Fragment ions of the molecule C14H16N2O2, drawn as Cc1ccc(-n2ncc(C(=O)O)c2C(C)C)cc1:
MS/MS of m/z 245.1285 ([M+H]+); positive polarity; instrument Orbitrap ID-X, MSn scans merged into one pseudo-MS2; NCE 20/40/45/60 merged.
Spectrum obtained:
# 30-100%
159.092 [C10H11N2+], 185.071 [C11H9N2O+], 245.128 [C14H17N2O2+]
# 5-30%
65.038, 91.054 [C7H7+], 105.070, 117.057, 130.065, 132.081, 158.060, 185.107 [C12H13N2+], 203.081 [C11H11N2O2+]
# 0-5%
89.038 [C7H5+], 95.049, 103.054, 109.065, 118.065, 133.076, 142.052 [C9H6N2+], 157.076 [C10H9N2+]
